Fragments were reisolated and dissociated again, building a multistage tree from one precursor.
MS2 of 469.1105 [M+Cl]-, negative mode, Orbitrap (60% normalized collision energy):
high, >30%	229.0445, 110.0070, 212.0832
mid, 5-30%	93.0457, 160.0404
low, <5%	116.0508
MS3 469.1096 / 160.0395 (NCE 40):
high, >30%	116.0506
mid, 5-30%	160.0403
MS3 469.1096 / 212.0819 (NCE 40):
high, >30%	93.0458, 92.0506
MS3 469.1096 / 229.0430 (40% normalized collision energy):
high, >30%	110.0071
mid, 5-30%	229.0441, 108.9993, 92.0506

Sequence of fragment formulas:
C23H22ClN4O3S-, minus C14H16ClN3OS gives C9H6NO2-
1. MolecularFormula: C23H22N4O3S
2. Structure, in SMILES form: O=C(CNC(=O)c1ccccc1)NCCSc1ccc(C(=O)Nc2ccccc2)cn1
3. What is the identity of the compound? N-PHENYL-6-({2-[2-(PHENYLFORMAMIDO)ACETAMIDO]ETHYL}SULFANYL)PYRIDINE-3-CARBOXAMIDE
